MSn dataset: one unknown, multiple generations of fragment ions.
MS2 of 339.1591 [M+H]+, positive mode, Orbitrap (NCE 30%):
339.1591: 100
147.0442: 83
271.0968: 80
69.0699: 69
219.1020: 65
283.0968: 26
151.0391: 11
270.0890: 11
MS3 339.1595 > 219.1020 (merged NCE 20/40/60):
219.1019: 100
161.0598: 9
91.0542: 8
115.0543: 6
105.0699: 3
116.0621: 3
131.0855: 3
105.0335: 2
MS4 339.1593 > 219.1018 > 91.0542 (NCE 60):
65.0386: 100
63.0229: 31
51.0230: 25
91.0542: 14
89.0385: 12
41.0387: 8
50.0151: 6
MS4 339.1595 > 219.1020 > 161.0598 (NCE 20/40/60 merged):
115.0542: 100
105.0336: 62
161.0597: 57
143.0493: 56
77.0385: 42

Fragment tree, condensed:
C21H23O4+ -(C8H8O)-> C13H15O3+ -(C6H8O3)-> C7H7+
C21H23O4+ -(C8H8O)-> C13H15O3+ -(C3H6O)-> C10H9O2+
Identify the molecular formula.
C21H22O4
Q: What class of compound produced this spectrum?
Flavans
What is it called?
Bavachinin
Elucidated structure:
c1(OC)cc2c(cc1CC=C(C)C)C(=O)CC(c1ccc(O)cc1)O2
